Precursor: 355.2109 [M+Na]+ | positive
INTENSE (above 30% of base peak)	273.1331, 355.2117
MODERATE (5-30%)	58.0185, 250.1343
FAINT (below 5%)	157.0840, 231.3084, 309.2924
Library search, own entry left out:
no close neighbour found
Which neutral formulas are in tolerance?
C18H28N4O2 (+1.4 ppm), C18H36OS2 (+2.8 ppm), C17H33ClN2O2 (-4.1 ppm), C13H28F4N4O (+5.3 ppm), C17H32O6 (+5.4 ppm); 15 CHNOPSFCl formulas within 10 ppm
Formula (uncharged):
C18H28N4O2
Number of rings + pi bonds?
7
Which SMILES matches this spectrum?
CCC1(CC)CNC(=O)C1NC(=O)c1ccn(C2CCCCC2)n1
Which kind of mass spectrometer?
Bruker timsTOF Pro 2
CE:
40 eV
CCS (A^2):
194.5
